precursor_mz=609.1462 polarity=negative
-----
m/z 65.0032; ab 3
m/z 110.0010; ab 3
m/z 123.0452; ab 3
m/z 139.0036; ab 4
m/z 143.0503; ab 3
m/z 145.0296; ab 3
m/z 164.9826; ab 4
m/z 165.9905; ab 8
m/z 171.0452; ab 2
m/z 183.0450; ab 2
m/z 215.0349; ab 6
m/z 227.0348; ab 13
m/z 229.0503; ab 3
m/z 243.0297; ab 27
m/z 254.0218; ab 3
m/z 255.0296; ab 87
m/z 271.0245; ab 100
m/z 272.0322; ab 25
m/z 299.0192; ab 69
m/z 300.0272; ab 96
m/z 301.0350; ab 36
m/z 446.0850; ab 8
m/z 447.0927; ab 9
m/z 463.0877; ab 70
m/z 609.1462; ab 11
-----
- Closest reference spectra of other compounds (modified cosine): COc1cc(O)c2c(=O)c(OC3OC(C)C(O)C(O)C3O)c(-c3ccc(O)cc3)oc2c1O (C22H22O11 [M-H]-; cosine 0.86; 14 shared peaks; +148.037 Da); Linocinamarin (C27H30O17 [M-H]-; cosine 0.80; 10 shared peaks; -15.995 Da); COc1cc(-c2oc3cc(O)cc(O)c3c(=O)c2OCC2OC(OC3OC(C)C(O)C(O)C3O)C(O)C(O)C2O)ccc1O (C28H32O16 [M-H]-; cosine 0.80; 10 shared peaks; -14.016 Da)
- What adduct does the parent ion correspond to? [M-H]-
- Which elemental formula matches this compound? C27H30O16
- Give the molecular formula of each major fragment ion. 463.0877 C21H19O12-, 300.0272 C15H8O7-, 299.0192 C15H7O7-, 271.0245 C14H7O6-, 255.0296 C14H7O5-
- NP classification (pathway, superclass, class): Shikimates and Phenylpropanoids > Flavonoids > Flavonols
- Proposed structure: CC1OC(Oc2cc(O)c3c(=O)c(OC4OC(CO)C(O)C(O)C4O)c(-c4ccc(O)cc4)oc3c2O)C(O)C(O)C1O
- Compound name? Sinocrassoside C1
- Name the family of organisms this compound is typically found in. Crassulaceae
- Instrument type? Orbitrap ID-X, MSn scans merged into one pseudo-MS2
- Which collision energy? stepped or merged NCE 20/30/40/60
